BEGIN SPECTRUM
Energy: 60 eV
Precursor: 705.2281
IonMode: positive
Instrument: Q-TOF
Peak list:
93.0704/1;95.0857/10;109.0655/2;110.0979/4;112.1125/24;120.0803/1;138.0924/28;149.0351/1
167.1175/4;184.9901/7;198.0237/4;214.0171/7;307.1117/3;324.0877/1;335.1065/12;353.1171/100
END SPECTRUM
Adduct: [2M+H]+
Formula: C16H20N2O5S
Groups: carboxylic acid, amide, sulfonamide, benzene ring, pyrrolidine
Smiles: O=C(O)c1ccc(S(=O)(=O)NCC(=O)N2CC3CCCC3C2)cc1
